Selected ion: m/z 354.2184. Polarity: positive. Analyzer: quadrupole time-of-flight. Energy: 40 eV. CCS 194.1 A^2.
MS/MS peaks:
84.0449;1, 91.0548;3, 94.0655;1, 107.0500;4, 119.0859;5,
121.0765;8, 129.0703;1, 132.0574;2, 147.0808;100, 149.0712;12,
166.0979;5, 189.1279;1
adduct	[M+H]+
formula	C21H27N3O2
smiles	CC(C)Oc1ccc2c(c1)C(NC(=O)C1CC1c1cnn(C)c1)CCC2
